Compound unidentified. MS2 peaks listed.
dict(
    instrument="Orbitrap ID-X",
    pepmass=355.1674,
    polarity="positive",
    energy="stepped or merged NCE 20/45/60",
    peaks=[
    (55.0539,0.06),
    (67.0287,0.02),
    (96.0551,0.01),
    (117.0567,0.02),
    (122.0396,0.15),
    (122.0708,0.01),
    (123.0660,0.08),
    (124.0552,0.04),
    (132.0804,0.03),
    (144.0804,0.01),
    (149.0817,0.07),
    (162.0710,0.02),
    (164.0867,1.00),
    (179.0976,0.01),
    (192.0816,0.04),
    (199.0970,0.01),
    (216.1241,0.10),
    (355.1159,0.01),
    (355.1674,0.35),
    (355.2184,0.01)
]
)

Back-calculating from [M+H]+, 355.1674 - 1.0073 yields a neutral mass of 354.1601 Da.
A 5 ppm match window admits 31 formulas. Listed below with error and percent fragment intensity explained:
C18H19FN6O -0.9 ppm, 100%
C15H20F2N6O2 -4.1 ppm, 100%
C13H22N8O2S +4.2 ppm, 98%
Fragment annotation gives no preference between C18H19FN6O and C15H20F2N6O2; C18H19FN6O is the formula (-0.9 ppm, RDBE 12).
Sub-formulas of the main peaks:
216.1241 C11H14N5+, loss of C7H6FNO
192.0816 C11H11FNO+, loss of C7H9N5
164.0867 C10H11FN+, loss of C8H9N5O
149.0817 C7H9N4+, loss of C11H11FN2O
124.0552 C7H7FN+, loss of C11H13N5O
122.0396 C7H5FN+, loss of C11H15N5O
55.0539 C4H7+, loss of C14H13FN6O
Confirmed: N1(c2ccccc2F)CCCC(Nc2cc(CC)nc3ncnn23)C1=O (C18H19FN6O).
